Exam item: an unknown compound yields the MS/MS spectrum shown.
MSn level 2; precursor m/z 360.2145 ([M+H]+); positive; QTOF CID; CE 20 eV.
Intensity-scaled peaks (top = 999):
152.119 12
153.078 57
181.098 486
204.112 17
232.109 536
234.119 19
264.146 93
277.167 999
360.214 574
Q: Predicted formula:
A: C17H25N7O2
Q: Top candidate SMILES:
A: CCN1C(=O)CC(C(=O)NCCn2cnnc2C)C1c1cnn(C)c1C
